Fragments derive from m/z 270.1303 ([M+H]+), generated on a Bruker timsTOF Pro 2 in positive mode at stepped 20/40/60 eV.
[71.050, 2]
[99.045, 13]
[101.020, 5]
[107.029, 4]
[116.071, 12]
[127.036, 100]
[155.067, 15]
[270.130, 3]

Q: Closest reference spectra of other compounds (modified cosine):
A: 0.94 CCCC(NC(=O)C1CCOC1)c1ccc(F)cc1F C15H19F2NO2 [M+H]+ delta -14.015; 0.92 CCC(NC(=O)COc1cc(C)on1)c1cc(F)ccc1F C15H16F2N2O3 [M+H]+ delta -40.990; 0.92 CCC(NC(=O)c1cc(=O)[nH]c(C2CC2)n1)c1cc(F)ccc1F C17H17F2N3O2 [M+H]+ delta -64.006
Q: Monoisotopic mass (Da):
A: 269.1227
Q: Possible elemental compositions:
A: C9H23N3O2S2 (-0.5 ppm), C14H17F2NO2 (+1.1 ppm), C8H19N3O7 (+2.7 ppm), C11H18F3NO3 (-3.2 ppm); 17 CHNOPSFCl formulas within 10 ppm
Q: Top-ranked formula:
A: C14H17F2NO2
Q: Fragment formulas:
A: 155.067 C9H9F2+; 127.036 C7H5F2+; 99.045 C5H7O2+
Q: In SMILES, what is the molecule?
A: c1(F)ccc(F)cc1C(CC)NC(=O)C1CCOC1
